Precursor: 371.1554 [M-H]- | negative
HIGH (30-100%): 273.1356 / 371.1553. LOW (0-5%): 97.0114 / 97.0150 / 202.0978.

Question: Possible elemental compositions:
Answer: C19H24N4O2S (+1.8 ppm), C11H20N10O5 (+2.3 ppm), C17H26FN2O4P (+3.4 ppm), C18H28O6S (+5.4 ppm), C21H25ClN2O2 (+6.0 ppm); 83 CHNOPSFCl formulas within 10 ppm
Question: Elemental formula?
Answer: C19H24N4O2S
Question: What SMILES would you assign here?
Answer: CCNC(=O)c1ccc(N2CCC(NC(=O)c3ccc(C)s3)CC2)nc1
Question: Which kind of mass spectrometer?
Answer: Bruker timsTOF Pro 2
Question: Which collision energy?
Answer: 20 eV
Question: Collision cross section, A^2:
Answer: 205.4
